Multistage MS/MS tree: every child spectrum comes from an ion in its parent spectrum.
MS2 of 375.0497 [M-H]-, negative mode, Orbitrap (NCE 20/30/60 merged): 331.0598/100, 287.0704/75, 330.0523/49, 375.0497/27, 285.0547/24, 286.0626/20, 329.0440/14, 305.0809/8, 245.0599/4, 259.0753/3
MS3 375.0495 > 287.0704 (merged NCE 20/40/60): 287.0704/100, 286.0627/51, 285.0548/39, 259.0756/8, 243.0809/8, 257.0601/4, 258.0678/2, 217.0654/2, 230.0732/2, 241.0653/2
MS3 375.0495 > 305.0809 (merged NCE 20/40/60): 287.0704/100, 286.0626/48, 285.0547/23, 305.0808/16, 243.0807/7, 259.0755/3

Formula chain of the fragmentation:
C21H11O7- -(C2O4)-> C19H11O3-
Formula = C21H12O7
Class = Benzopyrans / 1-benzopyrans
Name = 6-Carboxyfluorescein
Smiles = O=C(O)c1ccc2c(c1)C1(OC2=O)c2ccc(O)cc2Oc2cc(O)ccc21
